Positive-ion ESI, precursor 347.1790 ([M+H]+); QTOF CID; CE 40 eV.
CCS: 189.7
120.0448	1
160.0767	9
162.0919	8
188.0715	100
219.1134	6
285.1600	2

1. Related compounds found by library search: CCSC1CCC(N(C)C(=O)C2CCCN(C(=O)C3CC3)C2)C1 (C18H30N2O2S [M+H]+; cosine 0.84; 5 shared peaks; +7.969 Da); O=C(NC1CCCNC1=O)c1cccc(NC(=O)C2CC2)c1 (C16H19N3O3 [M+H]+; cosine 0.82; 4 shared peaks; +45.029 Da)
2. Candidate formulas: C19H26N2O2S (+0.6 ppm), C17H28FO4P (+2.3 ppm), C11H25ClF2N6O2 (+6.3 ppm), C10H25F2N6O3P (+6.8 ppm); 56 CHNOPSFCl formulas within 10 ppm
3. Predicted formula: C19H26N2O2S
4. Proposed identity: N-[3-(ethylsulfanyl)cyclopentyl]-N-methyl-4-(2-oxopyrrolidin-1-yl)benzamide
5. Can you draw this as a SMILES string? CCSC1CCC(N(C)C(=O)c2ccc(N3CCCC3=O)cc2)C1
